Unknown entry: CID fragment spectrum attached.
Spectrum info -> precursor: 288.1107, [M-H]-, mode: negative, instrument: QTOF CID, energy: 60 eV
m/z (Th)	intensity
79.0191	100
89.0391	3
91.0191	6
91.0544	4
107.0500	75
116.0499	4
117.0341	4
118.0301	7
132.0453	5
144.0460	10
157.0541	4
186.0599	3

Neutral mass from [M-H]-: 288.1107 + 1.0073 = 289.1180 Da.
formula_candidates=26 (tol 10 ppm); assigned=C13H15N5O3; error=+1.7 ppm; rdbe=9
Working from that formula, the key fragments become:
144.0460 C9H6NO-, loss of C4H8N4O2
118.0301 C7H4NO-, loss of C6H10N4O2
107.0500 C7H7O-, loss of C6H7N5O2
91.0191 C6H3O-, loss of C7H11N5O2
79.0191 C5H3O-, loss of C8H11N5O2
Fragment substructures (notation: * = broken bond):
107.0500 *c1ccoc1C1CC1
Assigned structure n1nn[nH]c1C1CN(C(=O)c2ccoc2C2CC2)CCO1; molecular formula C13H15N5O3.
